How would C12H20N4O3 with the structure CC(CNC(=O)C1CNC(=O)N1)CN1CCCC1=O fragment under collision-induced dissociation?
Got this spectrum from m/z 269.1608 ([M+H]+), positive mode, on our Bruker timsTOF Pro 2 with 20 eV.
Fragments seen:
98.060	3
103.051	6
140.107	56
155.082	13
157.134	7
167.118	2
184.109	2
240.135	100
252.135	14
269.161	48
